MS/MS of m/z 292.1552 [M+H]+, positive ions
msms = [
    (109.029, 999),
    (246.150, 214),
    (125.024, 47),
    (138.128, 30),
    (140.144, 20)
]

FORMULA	C16H21NO4
FRAGMENTS	246.150 C15H20NO2+, 125.024 C6H5O3+, 109.029 C6H5O2+
RDBE	7
SMILES	O=C(O)Cc1occc1C(=O)N1CCC2(CCCCC2)C1
INSTRUMENT	Bruker timsTOF Pro 2
COLLISION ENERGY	40 eV
CCS	168.3
